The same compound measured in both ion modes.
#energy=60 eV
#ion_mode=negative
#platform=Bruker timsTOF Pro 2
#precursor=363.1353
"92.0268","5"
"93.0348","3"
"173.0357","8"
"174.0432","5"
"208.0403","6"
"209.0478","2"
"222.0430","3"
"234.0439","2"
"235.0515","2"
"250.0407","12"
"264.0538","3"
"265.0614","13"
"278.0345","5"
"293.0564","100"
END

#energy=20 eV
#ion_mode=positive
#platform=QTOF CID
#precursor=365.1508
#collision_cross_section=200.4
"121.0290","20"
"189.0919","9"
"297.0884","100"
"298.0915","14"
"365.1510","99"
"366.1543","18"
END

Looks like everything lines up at 364.1426 from 363.1353 as [M-H]-, 364.1435 from 365.1508 as [M+H]+ neutral.
Formula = C21H20N2O4
Fragments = from the [M+H]+ precursor, 297.0884 C16H13N2O4+; 189.0919 C12H13O2+; 121.0290 C7H5O2+
Smiles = c1cc2c(cc1NC(=O)c1ccc(OC3CCCC3)cc1)C(=O)N(C)C2=O
